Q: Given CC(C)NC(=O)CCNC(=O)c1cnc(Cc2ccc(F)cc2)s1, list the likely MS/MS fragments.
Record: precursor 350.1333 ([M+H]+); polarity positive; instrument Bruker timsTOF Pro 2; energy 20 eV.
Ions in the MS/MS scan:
strong (>30%): 291.060 [C14H12FN2O2S+] 220.023 [C11H7FNOS+]
medium (5-30%): 350.134 [C17H21FN3O2S+] 249.050 [C12H10FN2OS+] 114.092 [C6H12NO+] 293.059
weak (<5%): 290.076 [C14H13FN3OS+] 237.049 [C11H10FN2OS+]
